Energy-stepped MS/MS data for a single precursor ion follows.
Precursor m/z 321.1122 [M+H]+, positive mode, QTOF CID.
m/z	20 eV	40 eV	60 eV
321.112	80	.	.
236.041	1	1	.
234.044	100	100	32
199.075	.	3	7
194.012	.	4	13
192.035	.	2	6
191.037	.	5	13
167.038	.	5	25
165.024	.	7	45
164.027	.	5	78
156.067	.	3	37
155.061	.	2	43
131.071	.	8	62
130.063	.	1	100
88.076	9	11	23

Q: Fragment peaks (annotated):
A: 234.044 C11H9ClN3O+, 191.037 C10H8ClN2+, 156.067 C10H8N2+, 155.061 C10H7N2+, 88.076 C4H10NO+
Q: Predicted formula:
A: C15H17ClN4O2
Q: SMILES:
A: Cc1cc(NC(=O)N2CCOCC2)nn1-c1ccccc1Cl
